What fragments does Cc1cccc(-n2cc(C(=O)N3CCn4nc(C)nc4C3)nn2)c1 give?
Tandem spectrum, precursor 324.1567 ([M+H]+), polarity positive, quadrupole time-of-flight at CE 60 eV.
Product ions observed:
medium [5-30%]: 158.0606 / 103.0544 / 143.0735 / 144.0808 / 159.0674 / 115.0544 / 77.0389 / 137.0830 / 131.0728 / 84.0557 / 132.0810 / 142.0662 / 116.0556 / 105.0702 / 145.0531 / 110.0711
tall [30-100%]: 91.0543 / 117.0577 / 130.0654 / 160.0765
Collision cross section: 185.4
